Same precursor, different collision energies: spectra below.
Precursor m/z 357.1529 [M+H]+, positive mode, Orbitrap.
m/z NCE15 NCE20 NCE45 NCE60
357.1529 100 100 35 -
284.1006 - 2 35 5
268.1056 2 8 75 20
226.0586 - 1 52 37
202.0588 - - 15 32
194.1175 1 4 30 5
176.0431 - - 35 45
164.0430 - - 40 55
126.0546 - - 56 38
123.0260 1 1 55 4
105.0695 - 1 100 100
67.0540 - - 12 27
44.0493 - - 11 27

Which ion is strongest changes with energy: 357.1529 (C16H20F3N4O2+) at the low end, 105.0695 (C8H9+) at the high end.
{"fragments": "284.1006 C13H13F3N3O+; 268.1056 C13H13F3N3+; 226.0586 C10H7F3N3+; 202.0588 C8H7F3N3+; 194.1175 C11H16NO2+; 176.0431 C6H5F3N3+; 164.0430 C5H5F3N3+; 126.0546 C6H8NO2+", "formula": "C16H19F3N4O2", "smiles": "CN1CC2(CC3CCC(C2)N3c2nccc(C(F)(F)F)n2)OCC1=O"}
